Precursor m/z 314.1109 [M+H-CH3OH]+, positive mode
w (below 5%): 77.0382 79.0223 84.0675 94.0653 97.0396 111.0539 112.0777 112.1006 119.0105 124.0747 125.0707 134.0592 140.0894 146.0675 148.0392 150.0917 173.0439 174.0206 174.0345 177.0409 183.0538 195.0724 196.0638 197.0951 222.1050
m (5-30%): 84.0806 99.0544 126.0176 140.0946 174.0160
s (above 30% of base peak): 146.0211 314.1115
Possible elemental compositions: C13H20F5N3S (+0.1 ppm), C15H18F3N3O3 (-0.5 ppm), C20H21ClFNO (+0.8 ppm), C19H21FNO2P (+1.3 ppm), C10H22ClF2N7S (-4.5 ppm); 66 CHNOPSFCl formulas within 10 ppm
What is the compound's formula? C15H18F3N3O3
Label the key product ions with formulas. 174.0160 C7H3F3NO+, 146.0211 C6H3F3N+, 140.0946 C7H12N2O+, 99.0544 C4H7N2O+, 84.0806 C5H10N+
Structure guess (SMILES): COCCN1CCCN(C(=O)c2ccncc2C(F)(F)F)CC1=O
Which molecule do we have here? 1-(2-methoxyethyl)-4-[3-(trifluoromethyl)pyridine-4-carbonyl]-1,4-diazepan-2-one
Which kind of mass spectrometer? Bruker timsTOF Pro 2
Energy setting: stepped 20/40/60 eV
CCS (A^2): 161.8
